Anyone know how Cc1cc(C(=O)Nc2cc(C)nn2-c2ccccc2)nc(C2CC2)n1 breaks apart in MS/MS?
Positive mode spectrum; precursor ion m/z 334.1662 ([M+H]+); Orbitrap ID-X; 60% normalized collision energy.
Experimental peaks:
mass=68.0492, height=0.12 | mass=92.0492, height=0.02 | mass=116.0492, height=0.02 | mass=117.0570, height=0.02 | mass=131.0601, height=0.18 | mass=132.0442, height=0.03 | mass=133.0758, height=0.12 | mass=135.0914, height=0.58 | mass=157.0760, height=0.03 | mass=159.0551, height=0.08 | mass=200.0818, height=1.00
